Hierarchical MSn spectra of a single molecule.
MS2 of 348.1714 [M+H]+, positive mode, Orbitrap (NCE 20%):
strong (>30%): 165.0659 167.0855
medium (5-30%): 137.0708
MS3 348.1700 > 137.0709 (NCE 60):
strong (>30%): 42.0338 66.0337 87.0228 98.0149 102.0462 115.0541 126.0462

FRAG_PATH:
C21H22N3O2+ -(C14H13NO)-> C7H9N2O+
1. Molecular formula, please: C21H21N3O2
2. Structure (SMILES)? Cc1ccc(=O)n(C(C)C(=O)NC(c2ccccc2)c2ccccc2)n1
